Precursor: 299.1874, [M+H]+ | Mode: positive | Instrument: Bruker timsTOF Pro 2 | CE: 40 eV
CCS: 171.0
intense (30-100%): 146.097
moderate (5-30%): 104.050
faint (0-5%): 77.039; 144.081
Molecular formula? C17H22N4O
Best-matching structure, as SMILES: N1(c2ccccc2)CCCC1C(=O)Nc1ccn(C(C)C)n1
Molecule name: 1-phenyl-N-[1-(propan-2-yl)-1H-pyrazol-3-yl]pyrrolidine-2-carboxamide
